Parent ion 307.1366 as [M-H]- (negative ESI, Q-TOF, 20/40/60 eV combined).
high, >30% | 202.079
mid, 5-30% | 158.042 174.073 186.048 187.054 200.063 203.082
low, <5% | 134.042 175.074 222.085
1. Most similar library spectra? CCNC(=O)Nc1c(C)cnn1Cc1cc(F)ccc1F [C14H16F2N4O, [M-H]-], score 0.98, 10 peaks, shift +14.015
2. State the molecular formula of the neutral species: C15H18F2N4O
3. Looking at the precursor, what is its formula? C15H17F2N4O-
4. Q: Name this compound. 1-{1-[(2,5-difluorophenyl)methyl]-4-methyl-1H-pyrazol-5-yl}-3-(propan-2-yl)urea
5. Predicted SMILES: Cc1cnn(Cc2cc(F)ccc2F)c1NC(=O)NC(C)C
